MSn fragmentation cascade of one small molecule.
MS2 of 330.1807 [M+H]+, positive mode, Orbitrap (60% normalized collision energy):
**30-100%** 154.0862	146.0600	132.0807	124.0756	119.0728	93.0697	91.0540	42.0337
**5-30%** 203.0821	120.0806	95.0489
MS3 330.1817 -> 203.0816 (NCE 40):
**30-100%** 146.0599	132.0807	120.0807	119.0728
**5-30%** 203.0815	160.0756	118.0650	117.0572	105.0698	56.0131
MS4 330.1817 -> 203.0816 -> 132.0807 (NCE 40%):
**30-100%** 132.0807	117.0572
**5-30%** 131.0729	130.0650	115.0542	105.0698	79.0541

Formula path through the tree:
C18H24N3O3+ -(C7H13NO)-> C11H11N2O2+ -(C2HNO2)-> C9H10N+
Assigned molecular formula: C18H23N3O3
Give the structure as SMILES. O=C(NCC(=O)N1CCc2ccccc21)N1CCC2(CCO2)CC1
